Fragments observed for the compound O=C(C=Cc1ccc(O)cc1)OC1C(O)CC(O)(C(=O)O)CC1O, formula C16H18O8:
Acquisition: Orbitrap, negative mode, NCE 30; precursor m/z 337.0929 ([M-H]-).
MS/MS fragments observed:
93.0343:5[C6H5O-] 111.0449:2[C6H7O2-] 119.0500:6[C8H7O-] 137.0241:5[C7H5O3-] 155.0347:5[C7H7O4-] 163.0397:23[C9H7O3-] 173.0450:100[C7H9O5-] 191.0555:2[C7H11O6-]
